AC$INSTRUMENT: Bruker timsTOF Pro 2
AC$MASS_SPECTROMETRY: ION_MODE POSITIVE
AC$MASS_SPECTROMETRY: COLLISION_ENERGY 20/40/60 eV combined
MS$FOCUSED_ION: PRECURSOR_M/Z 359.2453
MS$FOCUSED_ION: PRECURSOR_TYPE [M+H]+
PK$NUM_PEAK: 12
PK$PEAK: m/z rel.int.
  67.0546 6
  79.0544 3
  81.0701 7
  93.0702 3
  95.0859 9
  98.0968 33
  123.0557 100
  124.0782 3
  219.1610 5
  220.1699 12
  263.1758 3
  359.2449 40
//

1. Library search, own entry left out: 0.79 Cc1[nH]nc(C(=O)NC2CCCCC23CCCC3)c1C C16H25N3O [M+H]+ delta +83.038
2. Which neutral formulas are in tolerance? C11H32FN8O2P (+2.9 ppm), C20H30N4O2 (+3.2 ppm), C15H31ClN8 (+5.6 ppm), C17H34N4O2S (-6.2 ppm); 21 CHNOPSFCl formulas within 10 ppm
3. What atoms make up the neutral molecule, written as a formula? C20H30N4O2
4. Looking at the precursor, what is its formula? C20H31N4O2+
5. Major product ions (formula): 220.1699 C14H22NO+; 123.0557 C6H7N2O+; 98.0968 C6H12N+
6. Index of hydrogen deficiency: 8
7. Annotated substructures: amide; piperidine; pyrazole
8. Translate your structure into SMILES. Cc1nn(C)cc1C(=O)NC1(C)CCCN(C(=O)C2(C3CCC3)CC2)C1
